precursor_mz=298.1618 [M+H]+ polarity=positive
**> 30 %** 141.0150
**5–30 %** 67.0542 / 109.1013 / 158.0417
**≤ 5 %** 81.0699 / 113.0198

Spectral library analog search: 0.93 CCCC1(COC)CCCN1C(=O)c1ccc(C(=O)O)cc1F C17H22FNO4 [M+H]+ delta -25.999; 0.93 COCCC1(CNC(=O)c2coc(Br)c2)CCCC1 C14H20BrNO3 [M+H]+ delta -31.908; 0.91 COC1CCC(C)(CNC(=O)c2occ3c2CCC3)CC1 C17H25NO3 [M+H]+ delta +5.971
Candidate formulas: C11H19N7O3 (-1.4 ppm), C16H21F2NO2 (+1.6 ppm), C14H20F5N (+9.9 ppm); 20 CHNOPSFCl formulas within 10 ppm
Suggest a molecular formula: C16H21F2NO2
Elucidated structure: COCCC1(CNC(=O)c2cc(F)ccc2F)CCCC1
Which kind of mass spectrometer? Bruker timsTOF Pro 2
Energy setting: 40 eV
CCS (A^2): 165.1
